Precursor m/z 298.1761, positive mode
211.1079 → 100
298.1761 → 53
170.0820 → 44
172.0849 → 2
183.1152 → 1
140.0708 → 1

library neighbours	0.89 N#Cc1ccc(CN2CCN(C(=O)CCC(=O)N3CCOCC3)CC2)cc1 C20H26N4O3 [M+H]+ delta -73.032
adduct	[M+H]+
formula	C14H23N3O4
smiles	CC1C(=O)NCCCN1C(=O)CCC(=O)N1CCOCC1
instrument	Bruker timsTOF Pro 2
collision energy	20 eV
ccs	170.7
